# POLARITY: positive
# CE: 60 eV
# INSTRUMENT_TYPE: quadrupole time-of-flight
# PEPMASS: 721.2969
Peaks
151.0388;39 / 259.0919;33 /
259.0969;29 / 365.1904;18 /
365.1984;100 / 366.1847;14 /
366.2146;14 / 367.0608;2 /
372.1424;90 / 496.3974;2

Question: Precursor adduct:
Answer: [2M+Na]+
Question: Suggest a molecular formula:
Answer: C18H23NO6
Question: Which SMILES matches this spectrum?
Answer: COc1cc(C(=O)N2CCOCC2C(=O)O)ccc1OC1CCCC1
Question: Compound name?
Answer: 4-[4-(cyclopentyloxy)-3-methoxybenzoyl]morpholine-3-carboxylic acid
